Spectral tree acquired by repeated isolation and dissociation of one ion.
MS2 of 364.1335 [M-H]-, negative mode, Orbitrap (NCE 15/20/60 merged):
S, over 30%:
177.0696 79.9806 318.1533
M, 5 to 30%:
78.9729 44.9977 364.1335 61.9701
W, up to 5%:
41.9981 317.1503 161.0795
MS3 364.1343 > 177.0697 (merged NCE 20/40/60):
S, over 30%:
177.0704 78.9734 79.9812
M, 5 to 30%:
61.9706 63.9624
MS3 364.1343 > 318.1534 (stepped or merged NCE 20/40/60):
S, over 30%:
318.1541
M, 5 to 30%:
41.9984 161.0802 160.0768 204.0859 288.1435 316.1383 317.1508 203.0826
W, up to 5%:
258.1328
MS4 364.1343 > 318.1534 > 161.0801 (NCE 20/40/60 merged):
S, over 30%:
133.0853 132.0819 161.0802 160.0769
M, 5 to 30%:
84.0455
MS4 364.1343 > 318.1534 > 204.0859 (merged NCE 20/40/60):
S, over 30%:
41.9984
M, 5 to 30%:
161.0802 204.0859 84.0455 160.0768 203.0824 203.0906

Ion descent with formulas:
C17H22N3O4S- -(C11H9NO2)-> C6H13N2O2S-
Formula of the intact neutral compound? C17H23N3O4S. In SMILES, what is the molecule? Cc1oc2ccccc2c1CNC(=O)N1CCC(CS(N)(=O)=O)CC1.
